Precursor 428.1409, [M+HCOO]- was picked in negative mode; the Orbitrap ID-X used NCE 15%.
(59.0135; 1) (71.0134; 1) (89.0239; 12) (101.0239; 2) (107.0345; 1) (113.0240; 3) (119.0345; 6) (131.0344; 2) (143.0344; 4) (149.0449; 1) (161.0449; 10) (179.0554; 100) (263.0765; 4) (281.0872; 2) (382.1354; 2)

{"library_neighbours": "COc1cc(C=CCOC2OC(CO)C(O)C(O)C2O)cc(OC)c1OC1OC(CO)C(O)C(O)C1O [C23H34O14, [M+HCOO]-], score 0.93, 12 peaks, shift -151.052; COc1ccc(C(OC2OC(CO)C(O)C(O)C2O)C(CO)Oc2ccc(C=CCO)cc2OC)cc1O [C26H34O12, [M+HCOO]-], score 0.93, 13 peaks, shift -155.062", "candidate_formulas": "C14H25NO11 (-0.2 ppm), C11H25F4N5OS2 (-2.5 ppm), C15H21N5O7 (-3.7 ppm); 48 CHNOPSFCl formulas within 5 ppm", "formula": "C14H25NO11", "fragments": "263.0765 C10H15O8-; 179.0554 C6H11O6-; 161.0449 C6H9O5-; 143.0344 C6H7O4-; 119.0345 C4H7O4-; 89.0239 C3H5O3-", "diagnostic_ions": "113.0240 = hexuronic-acid or hexose ring fragment", "class": "Organic oxygen compounds / Organooxygen compounds", "smiles": "CC(=O)NC1C(O)OC(CO)C(OC2OC(CO)C(O)C(O)C2O)C1O", "name": "N-acetyllactosamine"}
